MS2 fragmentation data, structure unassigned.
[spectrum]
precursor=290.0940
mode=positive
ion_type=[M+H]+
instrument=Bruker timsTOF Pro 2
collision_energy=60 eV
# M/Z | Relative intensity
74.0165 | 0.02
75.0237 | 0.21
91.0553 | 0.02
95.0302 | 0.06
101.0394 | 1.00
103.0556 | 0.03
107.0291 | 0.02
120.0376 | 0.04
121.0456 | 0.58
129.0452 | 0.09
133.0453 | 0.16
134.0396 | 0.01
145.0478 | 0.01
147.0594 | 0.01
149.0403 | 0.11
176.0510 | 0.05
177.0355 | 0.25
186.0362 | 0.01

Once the [M+H]+ adduct is accounted for, M = 290.0940 - 1.0073 = 289.0867 Da.
Even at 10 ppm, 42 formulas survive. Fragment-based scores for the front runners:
C14H12FN3O3 +1.6 ppm, 100%
C12H14F3N3S +2.3 ppm, 100%
C8H13FN7O2P +5.1 ppm, 100%
The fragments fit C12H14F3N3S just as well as C14H12FN3O3, but the true formula is C14H12FN3O3 (+1.6 ppm, RDBE 10).
Reading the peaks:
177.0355 C10H6FO2+, loss of C4H7N3O
176.0510 C10H7FNO+, loss of C4H6N2O2
149.0403 C9H6FO+, loss of C5H7N3O2
133.0453 C9H6F+, loss of C5H7N3O3
121.0456 C8H6F+, loss of C6H7N3O3
120.0376 C8H5F+, loss of C6H8N3O3
Putative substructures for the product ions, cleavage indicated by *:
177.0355 *C(=O)c1oc2ccc(F)cc2c1C
149.0403 *c1oc2ccc(F)cc2c1C
Everything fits CCc1nonc1NC(=O)c1oc2ccc(F)cc2c1C, a C14H12FN3O3 molecule.
